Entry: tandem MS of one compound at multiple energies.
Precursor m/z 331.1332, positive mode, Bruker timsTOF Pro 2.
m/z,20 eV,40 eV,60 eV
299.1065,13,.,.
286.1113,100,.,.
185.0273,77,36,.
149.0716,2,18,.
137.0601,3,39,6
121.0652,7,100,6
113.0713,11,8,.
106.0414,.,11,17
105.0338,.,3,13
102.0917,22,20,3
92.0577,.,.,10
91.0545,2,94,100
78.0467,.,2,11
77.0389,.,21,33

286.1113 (C13H20NO4S+) rules the low-energy spectrum, and 91.0545 (C7H7+) rules the high-energy one.
adduct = [M+H]+
formula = C14H22N2O5S
smiles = COCCN(C(C)C(N)=O)S(=O)(=O)c1ccc(OC)c(C)c1
